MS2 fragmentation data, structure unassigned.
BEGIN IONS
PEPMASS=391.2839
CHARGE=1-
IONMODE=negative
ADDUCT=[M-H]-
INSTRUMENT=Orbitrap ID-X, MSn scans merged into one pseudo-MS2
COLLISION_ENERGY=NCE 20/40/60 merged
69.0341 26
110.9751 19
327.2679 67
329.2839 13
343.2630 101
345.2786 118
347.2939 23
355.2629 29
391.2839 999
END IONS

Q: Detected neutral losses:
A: CH2O2 (formic acid (or H2O + CO)) to 345.2786
Q: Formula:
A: C24H40O4
Q: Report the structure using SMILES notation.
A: CC(CCC(=O)O)C1CCC2C3CCC4CC(O)CCC4(C)C3CC(O)C12C
Q: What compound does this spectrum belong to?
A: Deoxycholic acid
Q: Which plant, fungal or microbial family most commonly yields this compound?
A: Hominidae
